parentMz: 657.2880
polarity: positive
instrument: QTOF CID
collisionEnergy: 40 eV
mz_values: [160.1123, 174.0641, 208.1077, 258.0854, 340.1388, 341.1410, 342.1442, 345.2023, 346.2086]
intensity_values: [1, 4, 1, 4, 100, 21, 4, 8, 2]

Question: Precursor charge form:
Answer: [2M+Na]+
Question: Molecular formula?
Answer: C15H19N5O3
Question: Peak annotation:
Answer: 340.1388 C15H19N5NaO3+; 258.0854 C11H13N3NaO3+; 174.0641 C7H9N3NaO+
Question: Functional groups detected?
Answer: amide; morpholine; imidazole
Question: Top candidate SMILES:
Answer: CC1OCCN(C(=O)c2cn(C)cn2)C1c1nc(C2CC2)no1
Question: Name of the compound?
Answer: (2R,3S)-3-(3-cyclopropyl-1,2,4-oxadiazol-5-yl)-2-methyl-4-(1-methyl-1H-imidazole-4-carbonyl)morpholine
